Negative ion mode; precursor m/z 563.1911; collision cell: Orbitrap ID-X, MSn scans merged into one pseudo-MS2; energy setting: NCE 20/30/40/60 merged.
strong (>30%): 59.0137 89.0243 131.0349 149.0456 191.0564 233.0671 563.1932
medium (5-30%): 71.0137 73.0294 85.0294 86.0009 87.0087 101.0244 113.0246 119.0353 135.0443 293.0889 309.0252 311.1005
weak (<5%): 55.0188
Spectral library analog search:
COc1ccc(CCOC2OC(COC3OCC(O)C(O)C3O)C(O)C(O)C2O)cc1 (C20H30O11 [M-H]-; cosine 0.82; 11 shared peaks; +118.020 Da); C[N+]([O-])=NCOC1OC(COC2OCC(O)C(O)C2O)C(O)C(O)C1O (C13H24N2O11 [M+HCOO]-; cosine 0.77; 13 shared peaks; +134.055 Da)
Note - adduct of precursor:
[M+Cl]-
Which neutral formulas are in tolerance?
C25H36O12 (+1.9 ppm), C25H35F6O3P (-2.1 ppm), C23H38ClN6O2PS (+2.6 ppm), C15H39F2N8O4PS2 (-4.6 ppm), C16H39ClF2N8O3S2 (-4.9 ppm); 197 CHNOPSFCl formulas within 5 ppm
Based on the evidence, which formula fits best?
C25H36O12
Major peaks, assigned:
191.0564 C7H11O6-; 149.0456 C5H9O5-; 59.0137 C2H3O2-
Diagnostic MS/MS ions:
59.0137 = acetate or sugar cross-ring ion
Tentative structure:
OCC=CC#CC#CC=CCCC(CCO)OC1OC(CO)C(O)C(O)C1OC1OCC(O)C(O)C1O
Assigned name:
Coreoside b
